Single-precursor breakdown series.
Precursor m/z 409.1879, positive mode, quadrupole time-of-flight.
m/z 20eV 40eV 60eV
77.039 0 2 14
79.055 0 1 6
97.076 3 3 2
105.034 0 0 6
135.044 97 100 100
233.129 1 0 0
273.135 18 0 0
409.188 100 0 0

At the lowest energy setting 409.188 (C22H25N4O4+) is the base peak; at the highest, 135.044 (C8H7O2+) is.
1. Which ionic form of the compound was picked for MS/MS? [M+H]+
2. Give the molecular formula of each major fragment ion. 273.135 C14H17N4O2+; 135.044 C8H7O2+; 77.039 C6H5+
3. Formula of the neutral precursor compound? C22H24N4O4
4. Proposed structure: O=C1CN(C(=O)CN2CCN(Cc3ccc4c(c3)OCO4)CC2)c2ccccc2N1
